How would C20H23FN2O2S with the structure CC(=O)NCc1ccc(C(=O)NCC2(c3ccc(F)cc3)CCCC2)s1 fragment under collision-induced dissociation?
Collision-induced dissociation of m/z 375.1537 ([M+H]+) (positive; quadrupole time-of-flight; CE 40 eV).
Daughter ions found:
(109.0455, 100) <C7H6F+>,(163.0927, 52) <C11H12F+>,(154.0327, 51),(140.0173, 35),(128.0174, 31),(126.0378, 29),(97.0113, 17),(110.9909, 16)
